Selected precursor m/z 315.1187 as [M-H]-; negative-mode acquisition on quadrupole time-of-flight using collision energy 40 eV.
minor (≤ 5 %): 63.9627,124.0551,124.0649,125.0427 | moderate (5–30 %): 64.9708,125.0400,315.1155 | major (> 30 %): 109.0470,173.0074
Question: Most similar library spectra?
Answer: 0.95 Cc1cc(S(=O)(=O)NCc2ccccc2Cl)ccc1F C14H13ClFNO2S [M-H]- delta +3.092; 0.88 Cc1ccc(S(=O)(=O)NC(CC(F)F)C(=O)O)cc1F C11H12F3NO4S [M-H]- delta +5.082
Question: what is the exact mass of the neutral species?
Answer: 316.1257
Question: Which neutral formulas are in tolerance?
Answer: C14H18F6O (-0.7 ppm), C14H21FN2O3S (+0.9 ppm), C12H21ClN6S (+7.2 ppm), C11H23Cl2FN4O (+8.5 ppm), C12H25ClO7 (-9.2 ppm); 53 CHNOPSFCl formulas within 10 ppm
Question: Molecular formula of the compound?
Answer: C14H21FN2O3S
Question: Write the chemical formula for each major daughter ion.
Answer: 173.0074 C7H6FO2S-, 109.0470 C7H6F-, 64.9708 HO2S-, 63.9627 O2S-
Question: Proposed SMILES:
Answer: Cc1ccc(F)cc1S(=O)(=O)NCC(C)N1CCOCC1
